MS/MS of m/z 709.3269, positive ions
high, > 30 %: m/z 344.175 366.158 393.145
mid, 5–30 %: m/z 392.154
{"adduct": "[2M+Na]+", "formula": "C19H22FN3O2", "instrument": "Bruker timsTOF Pro 2", "collision_energy": "60 eV", "ccs": "268.6"}
